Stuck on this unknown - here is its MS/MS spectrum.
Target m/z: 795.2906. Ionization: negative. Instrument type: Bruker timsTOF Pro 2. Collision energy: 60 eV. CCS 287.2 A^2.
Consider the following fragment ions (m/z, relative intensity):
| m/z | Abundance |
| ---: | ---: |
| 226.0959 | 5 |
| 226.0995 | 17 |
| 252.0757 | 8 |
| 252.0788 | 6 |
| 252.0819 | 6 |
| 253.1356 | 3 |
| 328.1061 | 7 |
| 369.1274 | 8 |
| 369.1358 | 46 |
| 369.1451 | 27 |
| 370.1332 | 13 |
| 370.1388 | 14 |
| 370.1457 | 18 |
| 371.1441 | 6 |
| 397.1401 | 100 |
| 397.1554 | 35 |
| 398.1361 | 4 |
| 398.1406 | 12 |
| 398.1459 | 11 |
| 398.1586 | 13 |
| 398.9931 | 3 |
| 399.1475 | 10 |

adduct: [2M-H]-
neutral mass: 398.1491
precursor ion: C44H35N12O4-
fragments: 369.1451 C21H17N6O-; 252.0788 C14H10N3O2-; 226.0995 C13H12N3O-
formula: C22H18N6O2
rdbe: 17
groups: amide, benzene ring, pyridine
smiles: O=C(NCc1ccncc1)c1ccc(NC(=O)c2cccc(-n3ccnn3)c2)cc1
